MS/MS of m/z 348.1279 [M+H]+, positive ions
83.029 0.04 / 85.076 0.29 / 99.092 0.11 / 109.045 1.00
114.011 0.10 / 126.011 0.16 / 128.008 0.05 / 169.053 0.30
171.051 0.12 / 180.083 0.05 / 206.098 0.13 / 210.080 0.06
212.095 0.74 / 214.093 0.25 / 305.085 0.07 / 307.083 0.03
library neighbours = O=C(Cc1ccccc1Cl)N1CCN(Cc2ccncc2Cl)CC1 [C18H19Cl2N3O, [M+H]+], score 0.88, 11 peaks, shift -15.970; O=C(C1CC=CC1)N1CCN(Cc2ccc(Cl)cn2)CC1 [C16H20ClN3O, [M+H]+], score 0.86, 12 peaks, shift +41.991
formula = C18H19ClFN3O
fragments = 212.095 C10H15ClN3+, 109.045 C7H6F+, 85.076 C4H9N2+
smiles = O=C(Cc1cccc(F)c1)N1CCN(Cc2ccncc2Cl)CC1
instrument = Bruker timsTOF Pro 2
collision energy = 40 eV
ccs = 178.4
